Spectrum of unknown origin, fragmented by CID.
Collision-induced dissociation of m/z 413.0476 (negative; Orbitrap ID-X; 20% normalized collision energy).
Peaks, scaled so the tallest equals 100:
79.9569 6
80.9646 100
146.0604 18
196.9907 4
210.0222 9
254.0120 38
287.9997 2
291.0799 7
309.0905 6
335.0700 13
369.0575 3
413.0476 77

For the [M-H]- case the neutral comes to 413.0476 + 1.0073 = 414.0549 Da.
Neutral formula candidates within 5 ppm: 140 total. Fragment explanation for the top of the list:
C17H11FN6O4S +0.5 ppm, 100%
C18H15N4O4PS -0.7 ppm, 100%
C9H12F6N6O4S +0.9 ppm, 99%
C16H18N2O7S2 -1.6 ppm, 100%
Fragment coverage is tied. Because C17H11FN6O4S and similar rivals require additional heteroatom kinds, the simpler C16H18N2O7S2 is chosen (-1.6 ppm; RDBE 9).
Identify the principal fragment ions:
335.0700 C15H15N2O5S-, loss of CH2O2S
309.0905 C14H17N2O4S-, loss of C2O3S
291.0799 C14H15N2O3S-, loss of C2H2O4S
254.0120 C10H8NO5S-, loss of C6H9NO2S
210.0222 C9H8NO3S-, loss of C7H9NO4S
196.9907 C8H5O4S-, loss of C8H12N2O3S
146.0604 C9H8NO-, loss of C7H9NO6S2
80.9646 HO3S-, loss of C16H16N2O4S
79.9569 O3S-, loss of C16H17N2O4S; SO3 radical anion
Parts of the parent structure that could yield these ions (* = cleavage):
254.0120 *C(=O)C(*)NC(=O)C(c1ccccc1)S(=O)(=O)O
196.9907 *C(=O)C(c1ccccc1)S(=O)(=O)O
80.9646 *S(=O)(=O)O
79.9569 *S(=O)(=O)O
Class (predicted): Carboxylic acids and derivatives / Amino acids, peptides, and analogues
The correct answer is Sulbenicillin, C16H18N2O7S2, SMILES CC1(C)SC2C(NC(=O)C(c3ccccc3)S(=O)(=O)O)C(=O)N2C1C(=O)O.
Because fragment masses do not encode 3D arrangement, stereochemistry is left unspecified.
